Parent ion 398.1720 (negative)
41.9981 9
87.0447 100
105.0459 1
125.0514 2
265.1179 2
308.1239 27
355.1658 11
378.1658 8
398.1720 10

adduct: [M-H]-
formula: C18H26FN3O6
smiles: CC(C)C(=O)OCC1OC(n2ccc(N)nc2=O)C(C)(F)C1OC(=O)C(C)C
name: Mericitabine
instrument: Orbitrap ID-X
collision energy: NCE 15/20/60 merged
